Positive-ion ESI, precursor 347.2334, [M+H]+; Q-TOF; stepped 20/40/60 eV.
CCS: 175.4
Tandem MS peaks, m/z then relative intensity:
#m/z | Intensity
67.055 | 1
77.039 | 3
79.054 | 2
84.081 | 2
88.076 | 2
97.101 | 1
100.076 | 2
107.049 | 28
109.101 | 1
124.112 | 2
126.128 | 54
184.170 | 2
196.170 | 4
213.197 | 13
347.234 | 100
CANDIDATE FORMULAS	C20H30N2O3 (+1.4 ppm), C17H31FN2O4 (-1.9 ppm), C19H35ClO3 (-3.9 ppm), C14H31N6O2P (+4.4 ppm), C20H30F4 (-6.5 ppm); 19 CHNOPSFCl formulas within 10 ppm
FORMULA	C20H30N2O3
FRAGMENTS	213.197 C12H25N2O+; 196.170 C12H22NO+; 126.128 C8H16N+; 107.049 C7H7O+; 77.039 C6H5+
SMILES	O=C(Cc1cccc(O)c1)N1CCC(CCCN2CCOCC2)CC1
